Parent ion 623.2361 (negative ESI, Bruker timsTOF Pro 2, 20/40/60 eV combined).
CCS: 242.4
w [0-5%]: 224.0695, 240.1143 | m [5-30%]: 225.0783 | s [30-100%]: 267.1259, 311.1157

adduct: [2M-H]-
formula: C16H16N4O3
precursor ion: C32H31N8O6-
fragments: 311.1157 C16H15N4O3-; 267.1259 C15H15N4O-; 240.1143 C14H14N3O-; 225.0783 C12H9N4O-
smiles: c1(CC#N)cccc(C(=O)Nc2cnn(C(C)(C)C(=O)O)c2)c1
name: 2-{4-[3-(cyanomethyl)benzamido]-1H-pyrazol-1-yl}-2-methylpropanoic acid
